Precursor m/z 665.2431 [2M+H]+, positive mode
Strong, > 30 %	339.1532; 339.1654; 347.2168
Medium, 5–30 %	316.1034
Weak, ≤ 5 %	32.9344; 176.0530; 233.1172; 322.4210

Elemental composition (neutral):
C17H20N2O3S
State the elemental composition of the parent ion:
C34H41N4O6S2+
SMILES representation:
COc1ccc(C)cc1S(=O)(=O)NC1Cc2ccccc2C1N
Any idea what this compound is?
N-[(1R,2R)-1-amino-2,3-dihydro-1H-inden-2-yl]-2-methoxy-5-methylbenzene-1-sulfonamide
Instrument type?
Bruker timsTOF Pro 2
Collision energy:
40 eV
CCS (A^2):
250.8
